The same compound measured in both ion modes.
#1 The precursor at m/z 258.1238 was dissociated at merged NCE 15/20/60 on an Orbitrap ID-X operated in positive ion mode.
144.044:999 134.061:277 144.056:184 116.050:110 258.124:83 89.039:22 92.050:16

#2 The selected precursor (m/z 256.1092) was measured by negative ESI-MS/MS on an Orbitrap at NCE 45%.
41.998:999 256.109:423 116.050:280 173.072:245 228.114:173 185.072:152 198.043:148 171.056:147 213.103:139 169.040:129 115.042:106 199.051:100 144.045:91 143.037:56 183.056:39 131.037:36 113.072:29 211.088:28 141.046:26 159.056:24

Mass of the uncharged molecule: 257.1165 from 258.1238 as [M+H]+; 257.1165 from 256.1092 as [M-H]-.
1. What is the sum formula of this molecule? C14H15N3O2
2. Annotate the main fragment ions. from the [M-H]- precursor, 228.114 C13H14N3O-, 185.072 C11H9N2O-, 173.072 C10H9N2O-, 116.050 C8H6N-, 41.998 CNO-
3. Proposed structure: O=C1CN(C(=O)c2ccc3cc[nH]c3c2)CCCN1
4. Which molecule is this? 4-(1H-indole-6-carbonyl)-1,4-diazepan-2-one
